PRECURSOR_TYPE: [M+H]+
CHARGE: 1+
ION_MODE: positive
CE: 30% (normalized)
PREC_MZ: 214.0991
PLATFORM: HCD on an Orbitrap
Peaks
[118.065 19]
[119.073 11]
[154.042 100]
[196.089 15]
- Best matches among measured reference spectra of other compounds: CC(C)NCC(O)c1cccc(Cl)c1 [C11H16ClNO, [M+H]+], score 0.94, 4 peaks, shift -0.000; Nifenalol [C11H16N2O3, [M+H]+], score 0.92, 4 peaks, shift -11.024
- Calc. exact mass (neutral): 213.0920
- Formula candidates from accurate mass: C10H16NO2P (-0.2 ppm), C11H16ClNO (-1.0 ppm), C9H12FN3O2 (+2.2 ppm), C6H13F2N3O3 (-3.2 ppm)
- Chemical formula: C11H16ClNO
- Which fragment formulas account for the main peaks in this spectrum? 196.089 C11H15ClN+, 154.042 C8H9ClN+, 119.073 C8H9N+, 118.065 C8H8N+
- Neutral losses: H2O (water) to 196.089
- Chemical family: Benzene and substituted derivatives / Halobenzenes
- Best-matching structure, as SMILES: CC(C)NCC(O)c1ccccc1Cl
- Record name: Clorprenaline
